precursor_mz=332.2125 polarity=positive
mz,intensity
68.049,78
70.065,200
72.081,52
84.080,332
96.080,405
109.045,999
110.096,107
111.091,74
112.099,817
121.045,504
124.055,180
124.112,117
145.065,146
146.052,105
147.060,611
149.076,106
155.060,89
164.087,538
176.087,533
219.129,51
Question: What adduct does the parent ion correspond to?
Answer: [M+H]+
Question: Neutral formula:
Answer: C19H26FN3O
Question: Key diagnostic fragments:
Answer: 109.045 = fluorobenzyl; 70.065 = pyrrolinium (proline/pyrrolidine immonium)
Question: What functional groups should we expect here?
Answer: amide; tertiary amine; benzene ring; pyrrolidine; aryl fluoride
Question: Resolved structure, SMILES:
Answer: O=C(NC1CC1)C(c1ccc(F)cc1)N1CCC(N2CCCC2)C1
Question: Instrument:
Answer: Orbitrap ID-X
Question: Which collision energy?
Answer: 60% (normalized)
